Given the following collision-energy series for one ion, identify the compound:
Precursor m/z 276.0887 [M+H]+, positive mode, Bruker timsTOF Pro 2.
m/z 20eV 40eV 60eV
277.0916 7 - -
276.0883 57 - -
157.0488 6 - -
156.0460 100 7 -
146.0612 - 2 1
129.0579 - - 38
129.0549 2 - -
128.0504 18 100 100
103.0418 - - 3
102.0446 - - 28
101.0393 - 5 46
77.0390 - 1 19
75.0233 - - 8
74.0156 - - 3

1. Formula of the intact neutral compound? C15H9N5O
2. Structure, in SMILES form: c1ccc2c(-c3nc(-c4cnccn4)no3)cncc2c1
